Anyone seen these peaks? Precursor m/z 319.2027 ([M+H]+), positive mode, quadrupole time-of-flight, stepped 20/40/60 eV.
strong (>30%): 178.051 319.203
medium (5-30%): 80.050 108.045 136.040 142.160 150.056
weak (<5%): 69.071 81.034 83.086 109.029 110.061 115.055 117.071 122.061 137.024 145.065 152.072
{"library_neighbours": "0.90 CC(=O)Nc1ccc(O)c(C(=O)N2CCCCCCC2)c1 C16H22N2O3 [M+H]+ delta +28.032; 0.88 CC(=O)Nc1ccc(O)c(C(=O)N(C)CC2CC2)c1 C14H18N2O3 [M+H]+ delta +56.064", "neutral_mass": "318.1943", "formula": "C18H26N2O3", "groups": "amide; phenol; benzene ring; pyrrolidine", "smiles": "CC(=O)Nc1ccc(O)c(C(=O)N2CCCC2CCC(C)C)c1"}
